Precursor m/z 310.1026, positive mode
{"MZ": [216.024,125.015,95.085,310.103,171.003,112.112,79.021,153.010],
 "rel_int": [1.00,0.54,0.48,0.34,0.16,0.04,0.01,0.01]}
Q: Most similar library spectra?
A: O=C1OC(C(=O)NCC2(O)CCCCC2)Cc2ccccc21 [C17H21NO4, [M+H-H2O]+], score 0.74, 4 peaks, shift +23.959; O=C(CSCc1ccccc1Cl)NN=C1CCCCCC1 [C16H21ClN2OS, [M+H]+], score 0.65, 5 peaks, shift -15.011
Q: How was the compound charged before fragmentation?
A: [M+H]+
Q: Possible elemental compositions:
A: C16H20ClNOS (-0.3 ppm), C10H19ClF3NO4 (-0.5 ppm), C6H18ClF2N7OS (+1.0 ppm), C13H15N3O6 (-2.5 ppm), C19H13F2NO (-3.9 ppm); 23 CHNOPSFCl formulas within 5 ppm
Q: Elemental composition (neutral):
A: C16H20ClNOS
Q: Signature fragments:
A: 125.015 = chlorobenzyl
Q: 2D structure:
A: O=C(CSCc1ccccc1Cl)NC1CC2CCC1C2
Q: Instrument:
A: Orbitrap ID-X
Q: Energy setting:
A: NCE 20%
